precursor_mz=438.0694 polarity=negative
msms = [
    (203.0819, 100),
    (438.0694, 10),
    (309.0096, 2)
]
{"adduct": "[M-H]-", "formula": "C22H18ClN3O3S", "fragments": "203.0819 C11H11N2O2-", "instrument": "Orbitrap ID-X", "collision_energy": "20% (normalized)"}
